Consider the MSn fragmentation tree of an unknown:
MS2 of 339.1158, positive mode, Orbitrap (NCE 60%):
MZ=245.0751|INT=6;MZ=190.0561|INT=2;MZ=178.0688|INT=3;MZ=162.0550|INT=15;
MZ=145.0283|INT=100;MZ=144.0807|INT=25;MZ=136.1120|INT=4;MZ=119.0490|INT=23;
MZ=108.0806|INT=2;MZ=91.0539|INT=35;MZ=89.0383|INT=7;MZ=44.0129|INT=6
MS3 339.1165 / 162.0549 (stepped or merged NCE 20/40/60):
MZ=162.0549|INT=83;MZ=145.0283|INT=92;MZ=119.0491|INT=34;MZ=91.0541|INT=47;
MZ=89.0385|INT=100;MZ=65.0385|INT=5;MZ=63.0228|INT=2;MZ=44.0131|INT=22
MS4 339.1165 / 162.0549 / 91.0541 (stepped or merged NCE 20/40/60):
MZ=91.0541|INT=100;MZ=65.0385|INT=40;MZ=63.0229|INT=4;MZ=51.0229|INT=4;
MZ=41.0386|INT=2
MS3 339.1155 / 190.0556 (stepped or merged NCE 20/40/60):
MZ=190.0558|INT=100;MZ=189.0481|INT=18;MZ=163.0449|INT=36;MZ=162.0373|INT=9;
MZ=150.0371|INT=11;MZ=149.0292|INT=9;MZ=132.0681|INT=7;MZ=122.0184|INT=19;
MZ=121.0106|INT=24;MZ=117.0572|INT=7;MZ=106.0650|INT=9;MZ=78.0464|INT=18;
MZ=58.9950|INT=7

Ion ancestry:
C19H19N2O2S+, minus C10H11NS gives C9H8NO2+, minus C2HNO2 gives C7H7+
C19H19N2O2S+, minus C9H9O2 gives C10H10N2S+
- What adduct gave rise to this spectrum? [M+H]+
- Which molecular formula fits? C19H18N2O2S
- Best-matching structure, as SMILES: CCc1cccc(C)c1NC(=S)NC(=O)c1cc2ccccc2o1
